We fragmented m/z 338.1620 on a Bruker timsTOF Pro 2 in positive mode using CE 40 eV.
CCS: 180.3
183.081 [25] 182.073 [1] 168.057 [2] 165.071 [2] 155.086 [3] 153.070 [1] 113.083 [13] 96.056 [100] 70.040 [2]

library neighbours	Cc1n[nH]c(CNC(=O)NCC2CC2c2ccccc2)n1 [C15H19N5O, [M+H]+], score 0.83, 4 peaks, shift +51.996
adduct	[M+H]+
formula	C18H19N5O2
fragments	183.081 C13H11O+, 113.083 C4H9N4+, 96.056 C4H6N3+
smiles	CC(NC(=O)NCc1cccc(Oc2ccccc2)c1)c1nc[nH]n1
name	1-[(3-phenoxyphenyl)methyl]-3-[1-(1H-1,2,4-triazol-3-yl)ethyl]urea
